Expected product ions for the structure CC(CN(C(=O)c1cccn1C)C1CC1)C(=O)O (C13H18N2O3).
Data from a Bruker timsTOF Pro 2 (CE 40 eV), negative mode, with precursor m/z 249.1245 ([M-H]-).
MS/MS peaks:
{"ions": [[80.0506,100],[82.0298,7],[118.0291,4],[136.0774,3],[145.0774,3],[163.0878,42]]}
Collision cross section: 169.6
